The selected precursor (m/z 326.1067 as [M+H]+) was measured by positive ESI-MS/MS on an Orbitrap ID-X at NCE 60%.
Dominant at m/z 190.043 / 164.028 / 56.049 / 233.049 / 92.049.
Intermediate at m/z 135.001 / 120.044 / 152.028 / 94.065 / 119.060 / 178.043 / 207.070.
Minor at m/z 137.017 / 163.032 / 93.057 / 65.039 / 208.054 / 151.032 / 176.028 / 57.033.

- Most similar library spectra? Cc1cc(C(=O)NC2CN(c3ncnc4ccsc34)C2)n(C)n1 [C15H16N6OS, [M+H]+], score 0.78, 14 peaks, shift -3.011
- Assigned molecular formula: C16H15N5OS
- Assign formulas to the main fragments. 233.049 C10H9N4OS+, 190.043 C9H8N3S+, 164.028 C7H6N3S+, 152.028 C6H6N3S+, 135.001 C6H3N2S+, 120.044 C7H6NO+, 92.049 C6H6N+, 56.049 C3H6N+
- Connectivity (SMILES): O=C(Cc1cccnc1)NC1CN(c2ncnc3ccsc23)C1
